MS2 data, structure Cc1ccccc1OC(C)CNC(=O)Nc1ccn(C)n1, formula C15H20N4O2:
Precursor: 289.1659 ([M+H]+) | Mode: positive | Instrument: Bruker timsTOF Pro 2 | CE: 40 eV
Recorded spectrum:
strong (>30%): 124.051
medium (5-30%): 96.056 98.071
weak (<5%): 81.045 97.064 181.109
Ion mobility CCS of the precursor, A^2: 167.8
